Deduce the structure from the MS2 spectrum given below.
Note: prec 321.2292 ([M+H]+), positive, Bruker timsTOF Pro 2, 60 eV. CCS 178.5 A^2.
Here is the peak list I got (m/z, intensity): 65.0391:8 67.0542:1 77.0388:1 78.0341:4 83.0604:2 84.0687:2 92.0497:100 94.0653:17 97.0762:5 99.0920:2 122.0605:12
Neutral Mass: 320.2212
Precursor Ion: C17H29N4O2+
Formula: C17H28N4O2
Rdbe: 6
Groups: amide; methoxy; tertiary amine; pyridine; piperazine
Smiles: CCC(C)NC(=O)CN1CCN(Cc2cccnc2OC)CC1
Name: N-(butan-2-yl)-2-{4-[(2-methoxypyridin-3-yl)methyl]piperazin-1-yl}acetamide
